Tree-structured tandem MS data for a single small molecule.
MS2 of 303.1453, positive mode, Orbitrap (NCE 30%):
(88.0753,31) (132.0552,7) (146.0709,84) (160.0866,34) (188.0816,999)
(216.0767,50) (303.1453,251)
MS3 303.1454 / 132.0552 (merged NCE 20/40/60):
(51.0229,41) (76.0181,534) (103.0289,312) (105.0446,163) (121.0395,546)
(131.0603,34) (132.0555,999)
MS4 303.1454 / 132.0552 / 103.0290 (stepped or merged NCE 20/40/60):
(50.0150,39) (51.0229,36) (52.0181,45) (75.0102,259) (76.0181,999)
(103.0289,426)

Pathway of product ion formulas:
C15H19N4O3+, minus C8H13NO3 gives C7H6N3+, minus CH3N gives C6H3N2+
Q: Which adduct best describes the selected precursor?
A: [M+H]+
Q: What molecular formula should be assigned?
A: C15H18N4O3
Q: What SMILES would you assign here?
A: N#Cc1ccnc(N2CCOC(C(=O)N3CCOCC3)C2)c1
